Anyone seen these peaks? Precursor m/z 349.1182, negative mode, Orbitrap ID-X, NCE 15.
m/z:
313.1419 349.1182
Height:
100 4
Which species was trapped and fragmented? [M+Cl]-. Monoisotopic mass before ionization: 314.1491. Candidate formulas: C12H22ClF3N4 (+0.9 ppm), C15H18N6O2 (-1.0 ppm), C9H24Cl2N8 (-4.1 ppm); 18 CHNOPSFCl formulas within 5 ppm. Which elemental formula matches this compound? C15H18N6O2. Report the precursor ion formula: C15H18ClN6O2-. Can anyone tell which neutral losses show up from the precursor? ClH (hydrogen chloride) to 313.1419. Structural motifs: amide, benzene ring, imidazole. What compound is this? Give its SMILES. CC(C)c1n[nH]c(CNC(=O)c2ccc3[nH]c(=O)n(C)c3c2)n1.
